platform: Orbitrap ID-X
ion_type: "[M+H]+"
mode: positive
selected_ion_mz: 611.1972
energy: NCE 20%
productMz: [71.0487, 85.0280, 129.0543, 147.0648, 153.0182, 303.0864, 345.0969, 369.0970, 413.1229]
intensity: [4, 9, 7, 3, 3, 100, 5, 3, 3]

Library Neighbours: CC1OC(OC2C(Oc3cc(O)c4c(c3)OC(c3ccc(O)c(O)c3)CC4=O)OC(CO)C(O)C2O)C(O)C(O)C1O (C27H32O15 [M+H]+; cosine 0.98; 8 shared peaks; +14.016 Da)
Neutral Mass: 610.1898
Formula: C28H34O15
Precursor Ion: C28H35O15+
Np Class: Shikimates and Phenylpropanoids; Flavonoids; Flavanones
Groups: ketone; phenol; alcohol; methoxy; glycoside; benzene ring
Name: hesperidin
Smiles: COc1ccc(C2CC(=O)c3c(O)cc(OC4OC(COC5OC(C)C(O)C(O)C5O)C(O)C(O)C4O)cc3O2)cc1O
Main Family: Rutaceae
